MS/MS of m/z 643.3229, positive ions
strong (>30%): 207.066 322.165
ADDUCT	[2M+H]+
FORMULA	C17H23NO5
PRECURSOR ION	C34H47N2O10+
SMILES	Cc1cc(C(=O)N2CCOCCC2C)cc(C)c1OCC(=O)O
INSTRUMENT	Bruker timsTOF Pro 2
COLLISION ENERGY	40 eV
CCS	237.3
